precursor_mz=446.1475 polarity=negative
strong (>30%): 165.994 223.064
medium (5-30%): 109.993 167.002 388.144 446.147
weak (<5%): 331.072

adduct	[M-H]-
neutral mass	447.1561
candidate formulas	C25H31Cl2NS (-1.5 ppm), C22H26ClN3O5 (-3.0 ppm), C10H23ClF5N9O3 (+3.4 ppm); 105 CHNOPSFCl formulas within 5 ppm
formula	C22H26ClN3O5
fragments	388.144 C20H23ClN3O3-, 223.064 C11H12ClN2O-, 167.002 C7H4ClN2O-, 165.994 C7H3ClN2O-
smiles	COc1cc(NC(=O)Cn2c3ccc(Cl)cc3c(=O)n2C(C)(C)C)cc(OC)c1OC
instrument	Orbitrap ID-X, MSn scans merged into one pseudo-MS2
collision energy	NCE 20/30/40/60 merged
